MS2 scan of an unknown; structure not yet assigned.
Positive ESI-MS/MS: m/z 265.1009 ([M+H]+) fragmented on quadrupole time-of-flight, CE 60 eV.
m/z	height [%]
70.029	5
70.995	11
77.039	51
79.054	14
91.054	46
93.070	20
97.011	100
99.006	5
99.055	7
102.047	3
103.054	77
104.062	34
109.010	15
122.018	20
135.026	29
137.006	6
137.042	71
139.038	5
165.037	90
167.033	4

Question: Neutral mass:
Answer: 264.0932
Question: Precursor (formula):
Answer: C13H17N2O2S+
Question: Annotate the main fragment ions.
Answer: 165.037 C9H9OS+, 137.042 C8H9S+, 135.026 C8H7S+, 122.018 C7H6S+, 97.011 C5H5S+
Question: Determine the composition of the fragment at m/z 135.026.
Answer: C8H7S+
Question: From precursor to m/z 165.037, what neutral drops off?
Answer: C4H8N2O
Question: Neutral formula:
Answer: C13H16N2O2S
Question: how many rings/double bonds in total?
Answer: 7
Question: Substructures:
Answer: amide; lactam; piperazine; thiophene
Question: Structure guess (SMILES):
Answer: O=C1CN(C(=O)c2csc3c2CCCC3)CCN1
